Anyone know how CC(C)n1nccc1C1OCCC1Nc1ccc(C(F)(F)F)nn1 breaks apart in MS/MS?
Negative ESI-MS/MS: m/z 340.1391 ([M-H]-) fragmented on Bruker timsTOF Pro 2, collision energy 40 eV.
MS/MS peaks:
INTENSE: [162.028 [C5H3F3N3-]]
MODERATE: [67.031 [C3H3N2-] / 94.010 / 109.077 [C6H9N2-] / 114.015 [C5H2F2N-] / 173.033 [C7H4F3N2-] / 184.063 / 202.023 [C7H3F3N3O-] / 226.110 [C12H12N5-] / 227.055 / 268.081 [C11H9F3N5-] / 340.140 [C15H17F3N5O-]]
FAINT: [198.078 [C10H8N5-] / 202.061 [C8H7F3N3-] / 269.102 / 310.129 [C14H15F3N5-]]
CCS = 174.0
